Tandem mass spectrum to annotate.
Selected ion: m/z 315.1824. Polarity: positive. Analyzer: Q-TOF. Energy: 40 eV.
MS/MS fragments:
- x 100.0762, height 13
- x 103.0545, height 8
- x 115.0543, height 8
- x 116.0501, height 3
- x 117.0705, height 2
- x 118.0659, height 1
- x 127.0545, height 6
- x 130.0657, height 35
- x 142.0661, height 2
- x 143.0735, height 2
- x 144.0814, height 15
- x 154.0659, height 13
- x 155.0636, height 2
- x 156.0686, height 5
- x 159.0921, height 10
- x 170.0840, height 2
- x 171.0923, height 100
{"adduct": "[M+H]+", "formula": "C17H22N4O2", "smiles": "C1C(C(=O)NCc2cn(C)nc2-c2ccccc2)OCCN1C"}
